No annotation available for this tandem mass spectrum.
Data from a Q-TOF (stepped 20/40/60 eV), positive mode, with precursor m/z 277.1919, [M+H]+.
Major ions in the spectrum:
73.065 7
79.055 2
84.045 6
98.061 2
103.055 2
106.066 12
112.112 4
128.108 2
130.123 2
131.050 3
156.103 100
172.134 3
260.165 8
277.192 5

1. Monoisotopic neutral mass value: 276.1838
2. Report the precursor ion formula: C16H25N2O2+
3. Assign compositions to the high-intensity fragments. 260.165 C16H22NO2+, 156.103 C8H14NO2+, 106.066 C7H8N+, 84.045 C4H6NO+, 73.065 C4H9O+
4. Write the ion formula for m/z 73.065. C4H9O+
5. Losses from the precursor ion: H3N (ammonia) to 260.165
6. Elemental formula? C16H24N2O2
7. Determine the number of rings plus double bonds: 6
8. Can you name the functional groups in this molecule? amide, primary amine, benzene ring, morpholine
9. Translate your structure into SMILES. CC1CN(C(=O)CC(N)c2ccccc2)CC(C)(C)O1
